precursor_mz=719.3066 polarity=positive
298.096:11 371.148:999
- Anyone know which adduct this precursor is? [2M+Na]+
- Deduce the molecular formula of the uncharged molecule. C20H20N4O2
- Fragment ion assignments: 371.148 C20H20N4NaO2+
- Top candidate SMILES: CC(=O)N(C)Cc1ccccc1NC(=O)c1ccn(-c2ccccc2)n1
- MS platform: Bruker timsTOF Pro 2
- Which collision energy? 20/40/60 eV combined
- Collision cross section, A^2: 275.3
